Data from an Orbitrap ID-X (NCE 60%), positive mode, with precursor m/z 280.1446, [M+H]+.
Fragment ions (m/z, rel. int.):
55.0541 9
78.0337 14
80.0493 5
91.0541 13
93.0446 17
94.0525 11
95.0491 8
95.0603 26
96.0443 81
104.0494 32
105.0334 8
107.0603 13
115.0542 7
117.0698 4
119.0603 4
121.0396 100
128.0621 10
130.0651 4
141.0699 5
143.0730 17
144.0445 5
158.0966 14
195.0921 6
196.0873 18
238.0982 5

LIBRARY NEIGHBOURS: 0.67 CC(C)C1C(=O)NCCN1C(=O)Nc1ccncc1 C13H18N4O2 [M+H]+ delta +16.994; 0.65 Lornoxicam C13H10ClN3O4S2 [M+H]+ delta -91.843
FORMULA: C17H17N3O
FRAGMENTS: 144.0445 C9H6NO+; 121.0396 C6H5N2O+; 107.0603 C6H7N2+; 95.0603 C5H7N2+; 94.0525 C5H6N2+; 93.0446 C5H5N2+; 80.0493 C5H6N+; 78.0337 C5H4N+
SMILES: CCCc1c(-c2ccccc2)[nH]n(-c2ccccn2)c1=O
